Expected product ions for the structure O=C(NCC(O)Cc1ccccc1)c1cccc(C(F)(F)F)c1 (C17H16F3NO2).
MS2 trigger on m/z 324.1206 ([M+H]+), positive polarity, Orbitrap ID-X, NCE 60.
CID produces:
<peaks>
  <peak mz="91.053" intensity="182" ion="C7H7+"/>
  <peak mz="115.053" intensity="242" ion="C9H7+"/>
  <peak mz="117.069" intensity="994" ion="C9H9+"/>
  <peak mz="140.030" intensity="208" ion="C7H4F2N+"/>
  <peak mz="145.025" intensity="193" ion="C7H4F3+"/>
  <peak mz="163.036" intensity="38"/>
  <peak mz="167.085" intensity="42"/>
  <peak mz="173.020" intensity="1000"/>
  <peak mz="218.078" intensity="110"/>
</peaks>
